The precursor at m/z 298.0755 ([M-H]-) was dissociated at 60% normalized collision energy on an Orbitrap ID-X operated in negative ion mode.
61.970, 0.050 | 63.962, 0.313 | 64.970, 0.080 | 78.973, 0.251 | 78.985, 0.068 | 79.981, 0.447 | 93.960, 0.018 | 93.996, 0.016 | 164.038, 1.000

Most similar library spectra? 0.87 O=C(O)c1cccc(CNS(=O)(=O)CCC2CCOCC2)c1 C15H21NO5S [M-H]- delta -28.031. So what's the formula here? C13H17NO5S. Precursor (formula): C13H16NO5S-. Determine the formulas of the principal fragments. 164.038 C5H10NO3S-, 79.981 H2NO2S-, 63.962 O2S-. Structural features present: carboxylic acid; sulfonamide; benzene ring. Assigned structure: O=C(O)c1cccc(CNS(=O)(=O)CC2CCCO2)c1.
